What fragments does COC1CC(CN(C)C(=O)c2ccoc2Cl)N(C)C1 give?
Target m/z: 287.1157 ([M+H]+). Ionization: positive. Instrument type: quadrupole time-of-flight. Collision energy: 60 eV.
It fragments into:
peaks <- data.frame(MZ = c(128.9745, 86.9641, 96.0813, 94.0656, 72.9850, 82.0658, 80.0504, 81.0579, 100.9792, 84.0817, 128.1074, 67.0427, 68.0503, 77.0397, 79.0548, 100.0761, 98.0605, 84.0454),
  rel_int = c(1.00, 0.40, 0.30, 0.28, 0.28, 0.28, 0.28, 0.22, 0.07, 0.07, 0.06, 0.05, 0.04, 0.04, 0.03, 0.03, 0.03, 0.02),
  assignment = c("C5H2ClO2+", NA, "C6H10N+", "C6H8N+", "C3H2Cl+", "C5H8N+", "C5H6N+", "C5H7N+", "C4H2ClO+", "C5H10N+", "C7H14NO+", "C4H5N+", "C4H6N+", "C6H5+", "C6H7+", "C5H10NO+", "C5H8NO+", "C4H6NO+"))
Ion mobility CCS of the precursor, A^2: 159.1
